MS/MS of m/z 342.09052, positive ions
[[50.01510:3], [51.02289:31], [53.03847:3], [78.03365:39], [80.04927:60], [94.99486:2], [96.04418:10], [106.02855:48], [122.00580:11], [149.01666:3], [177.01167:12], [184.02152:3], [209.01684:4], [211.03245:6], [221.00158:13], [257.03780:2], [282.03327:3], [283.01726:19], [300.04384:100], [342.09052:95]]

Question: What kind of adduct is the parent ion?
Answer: [M+H]+
Question: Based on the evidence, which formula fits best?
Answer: C17H15N3O3S
Question: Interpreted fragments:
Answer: 300.04384 C14H10N3O3S+; 283.01726 C14H7N2O3S+; 221.00158 C9H5N2O3S+; 177.01167 C8H5N2OS+; 149.01666 C7H5N2S+; 106.02855 C6H4NO+; 80.04927 C5H6N+; 78.03365 C5H4N+
Question: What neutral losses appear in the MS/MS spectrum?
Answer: C3H6 (propene) to 300.04384
Question: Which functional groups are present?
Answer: ester; amide; benzene ring; pyridine; thiazole
Question: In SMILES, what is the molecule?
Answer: CC(C)OC(=O)c1ccc2nc(NC(=O)c3cccnc3)sc2c1
Question: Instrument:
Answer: Orbitrap ID-X, MSn scans merged into one pseudo-MS2
Question: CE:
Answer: stepped or merged NCE 20/30/40/60
